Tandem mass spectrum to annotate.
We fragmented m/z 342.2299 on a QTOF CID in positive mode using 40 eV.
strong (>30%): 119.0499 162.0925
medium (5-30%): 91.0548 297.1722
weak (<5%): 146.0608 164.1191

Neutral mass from [M+H]+: 342.2299 - 1.0073 = 341.2226 Da.
16 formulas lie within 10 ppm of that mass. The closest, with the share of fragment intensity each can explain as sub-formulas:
C16H28FN5O2 -0.2 ppm, 100%
C17H32N3O2P -1.7 ppm, 97%
C11H29ClFN9 +2.3 ppm, 94%
C19H27N5O +3.1 ppm, 100%
C16H31N5OS -6.8 ppm, 97%
Fragment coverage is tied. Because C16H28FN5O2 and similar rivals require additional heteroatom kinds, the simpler C19H27N5O is chosen (+3.1 ppm; RDBE 9).
Fragment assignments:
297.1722 C17H21N4O+, loss of dimethylamine or ethylamine (C2H7N)
164.1191 C9H14N3+, loss of C10H14N2O
162.0925 C10H12NO+, loss of C9H16N4
146.0608 C9H8NO+, loss of C10H20N4
119.0499 C8H7O+, loss of C11H21N5
91.0548 C7H7+, loss of C12H21N5O; benzyl/tropylium
Suggested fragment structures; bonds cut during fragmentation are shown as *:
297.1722 *Cc1ccccc1C(=O)N1CCC(c2n[nH]c(CC)n2)CC1
164.1191 *CCC(CC*)c1n[nH]c(CC)n1
162.0925 *C(=O)c1ccccc1CN(C)C
119.0499 *Cc1ccccc1C(*)=O
Structure: CCc1nc(C2CCN(C(=O)c3ccccc3CN(C)C)CC2)n[nH]1 (C19H27N5O).
